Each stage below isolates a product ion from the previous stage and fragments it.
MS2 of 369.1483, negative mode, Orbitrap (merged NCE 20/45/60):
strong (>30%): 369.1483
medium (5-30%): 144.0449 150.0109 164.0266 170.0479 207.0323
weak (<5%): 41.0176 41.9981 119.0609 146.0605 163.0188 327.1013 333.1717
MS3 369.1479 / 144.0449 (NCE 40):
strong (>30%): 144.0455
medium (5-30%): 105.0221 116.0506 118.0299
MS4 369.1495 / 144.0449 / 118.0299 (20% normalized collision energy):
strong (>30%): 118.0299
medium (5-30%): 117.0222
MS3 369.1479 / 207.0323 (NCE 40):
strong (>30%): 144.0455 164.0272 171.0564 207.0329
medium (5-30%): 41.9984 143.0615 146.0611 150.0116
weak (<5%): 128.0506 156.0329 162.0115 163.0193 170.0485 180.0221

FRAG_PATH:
C20H22ClN4O-, minus C10H14N2 gives C10H8ClN2O-
Adduct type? [M-H]-
Write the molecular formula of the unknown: C20H23ClN4O
Connectivity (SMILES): C1CCc2cn(C(C)C)nc2C1NC(=O)Cc1c[nH]c2cccc(Cl)c12
